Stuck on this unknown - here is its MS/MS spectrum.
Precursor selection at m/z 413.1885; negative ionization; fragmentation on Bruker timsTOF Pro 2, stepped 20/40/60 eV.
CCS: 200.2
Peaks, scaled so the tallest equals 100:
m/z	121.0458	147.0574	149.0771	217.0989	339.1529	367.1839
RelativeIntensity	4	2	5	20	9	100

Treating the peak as [M+HCOO]- leaves a neutral of 413.1885 - 44.9982 = 368.1903 Da.
10 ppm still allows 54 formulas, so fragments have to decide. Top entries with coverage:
C22H25FN2O2 +0.8 ppm, 100%
C15H25FN8S -1.1 ppm, 100%
C17H28F4N2S -1.7 ppm, 100%
C19H26F2N2O3 -2.3 ppm, 100%
C17H26ClFN6 +3.1 ppm, 100%
Fragment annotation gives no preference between C22H25FN2O2 and C15H25FN8S; C22H25FN2O2 is the formula (+0.8 ppm, RDBE 11).
Going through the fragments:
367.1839 C22H24FN2O2-, loss of formic acid from the adduct (CH2O2)
339.1529 C20H20FN2O2-, loss of C3H6O2
149.0771 C10H10F-, loss of C13H16N2O4
121.0458 C8H6F-, loss of C15H20N2O4
Best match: CC(C)C(=O)Nc1cccc(CNC(=O)C2(c3cccc(F)c3)CCC2)c1 [C22H25FN2O2]
